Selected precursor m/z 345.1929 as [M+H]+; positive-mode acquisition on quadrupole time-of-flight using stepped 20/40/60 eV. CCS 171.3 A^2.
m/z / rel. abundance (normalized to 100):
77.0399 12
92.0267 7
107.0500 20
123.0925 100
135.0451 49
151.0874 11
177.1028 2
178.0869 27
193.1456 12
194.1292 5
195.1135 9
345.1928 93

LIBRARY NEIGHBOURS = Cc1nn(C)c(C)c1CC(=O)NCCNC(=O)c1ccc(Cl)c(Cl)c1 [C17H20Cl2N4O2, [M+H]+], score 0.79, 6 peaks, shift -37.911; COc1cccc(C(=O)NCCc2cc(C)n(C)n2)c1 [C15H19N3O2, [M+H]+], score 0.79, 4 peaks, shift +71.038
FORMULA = C18H24N4O3
SMILES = c1(CC(=O)NCCNC(=O)c2cccc(OC)c2)c(C)nn(C)c1C
